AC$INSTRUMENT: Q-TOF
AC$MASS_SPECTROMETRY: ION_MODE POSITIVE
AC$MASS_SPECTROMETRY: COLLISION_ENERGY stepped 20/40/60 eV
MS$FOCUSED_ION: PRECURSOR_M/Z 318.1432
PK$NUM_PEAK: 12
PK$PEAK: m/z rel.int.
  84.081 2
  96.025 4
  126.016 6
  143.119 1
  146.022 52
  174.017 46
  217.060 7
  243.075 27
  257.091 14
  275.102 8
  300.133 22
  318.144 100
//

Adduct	[M+H]+
Neutral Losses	H2O (water) to 300.133
Formula	C14H18F3N3O2
Smiles	c1(C(=O)N2CCN(CC(C)O)CC2)ccc(C(F)(F)F)nc1
